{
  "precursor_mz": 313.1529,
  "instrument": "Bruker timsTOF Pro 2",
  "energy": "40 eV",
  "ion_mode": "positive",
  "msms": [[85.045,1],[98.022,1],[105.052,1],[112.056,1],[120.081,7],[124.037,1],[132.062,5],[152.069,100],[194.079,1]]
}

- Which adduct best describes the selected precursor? [M+H-CH3OH]+
- Formulas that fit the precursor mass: C17H23F3N2O2 (+2.0 ppm), C22H26ClF (+3.3 ppm), C15H31F2O2PS (-9.3 ppm); 51 CHNOPSFCl formulas within 10 ppm
- Identify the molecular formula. C17H23F3N2O2
- Molecular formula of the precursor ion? C16H20F3N2O+
- Major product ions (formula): 152.069 C6H9F3N+; 132.062 C6H8F2N+; 120.081 C8H10N+
- From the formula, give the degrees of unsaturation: 6
- Please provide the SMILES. COCc1ccc(CNC2CCC(C(F)(F)F)N(C(C)=O)C2)cc1
- What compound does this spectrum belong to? 1-[5-({[4-(methoxymethyl)phenyl]methyl}amino)-2-(trifluoromethyl)piperidin-1-yl]ethan-1-one
